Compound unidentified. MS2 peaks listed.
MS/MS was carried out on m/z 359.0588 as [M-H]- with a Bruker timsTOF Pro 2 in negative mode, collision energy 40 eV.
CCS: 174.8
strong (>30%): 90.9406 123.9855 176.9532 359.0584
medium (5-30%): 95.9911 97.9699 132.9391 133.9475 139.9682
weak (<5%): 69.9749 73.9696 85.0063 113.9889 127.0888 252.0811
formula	C13H17ClN4O4S
smiles	O=C(NCCC(=O)N1CCN(C(C)=O)CC1)c1snc(O)c1Cl
